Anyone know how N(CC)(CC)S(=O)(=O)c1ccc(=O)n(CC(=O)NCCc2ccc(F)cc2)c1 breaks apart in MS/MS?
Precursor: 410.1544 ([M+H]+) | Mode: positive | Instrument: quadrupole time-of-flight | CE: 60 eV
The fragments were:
#Mass|Abundance
80.050|0.39
95.061|0.33
108.045|0.77
123.059|0.17
123.092|0.39
124.040|0.19
136.043|0.63
150.092|0.26
151.124|0.35
152.108|0.22
179.118|1.00
243.080|0.20
CCS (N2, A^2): 189.2
